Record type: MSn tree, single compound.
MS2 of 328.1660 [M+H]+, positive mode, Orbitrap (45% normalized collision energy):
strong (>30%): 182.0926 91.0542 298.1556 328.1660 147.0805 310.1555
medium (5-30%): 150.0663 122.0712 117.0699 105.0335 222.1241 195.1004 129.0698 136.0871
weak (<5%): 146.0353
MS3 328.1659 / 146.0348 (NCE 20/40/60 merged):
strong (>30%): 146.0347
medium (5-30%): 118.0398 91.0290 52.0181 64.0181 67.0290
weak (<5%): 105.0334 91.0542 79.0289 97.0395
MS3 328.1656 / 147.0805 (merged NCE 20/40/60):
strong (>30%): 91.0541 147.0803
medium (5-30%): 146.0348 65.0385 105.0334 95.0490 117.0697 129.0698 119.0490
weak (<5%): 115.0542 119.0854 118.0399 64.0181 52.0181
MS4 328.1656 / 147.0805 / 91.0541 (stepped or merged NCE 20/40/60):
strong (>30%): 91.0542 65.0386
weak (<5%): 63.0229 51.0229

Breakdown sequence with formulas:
C18H22N3O3+, minus C11H18O2 gives C7H4N3O+
C18H22N3O3+, minus C8H11N3O2 gives C10H11O+, minus C3H4O gives C7H7+
- Proposed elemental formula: C18H21N3O3
- Give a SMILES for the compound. COC(=O)C1CCc2nnc(C3OCCC3c3ccccc3)n2C1
